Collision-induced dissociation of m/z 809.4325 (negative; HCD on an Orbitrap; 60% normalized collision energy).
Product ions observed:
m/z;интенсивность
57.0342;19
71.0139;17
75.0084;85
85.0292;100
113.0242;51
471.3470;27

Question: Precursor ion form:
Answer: [M-H]-
Question: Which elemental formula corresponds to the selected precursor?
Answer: C42H65O15-
Question: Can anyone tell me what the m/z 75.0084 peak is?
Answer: C2H3O3-
Question: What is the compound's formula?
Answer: C42H66O15
Question: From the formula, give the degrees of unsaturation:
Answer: 10
Question: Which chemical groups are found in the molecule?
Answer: carboxylic acid; ester; alcohol; glycoside
Question: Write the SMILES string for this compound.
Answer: CC1(C)CCC2(C(=O)OC3OC(CO)C(O)C(O)C3O)CCC3(C)C(=CCC4C5(C)CC(O)C(OC6OC(C(=O)O)C(O)C(O)C6O)C(C)(C)C5CCC43C)C2C1
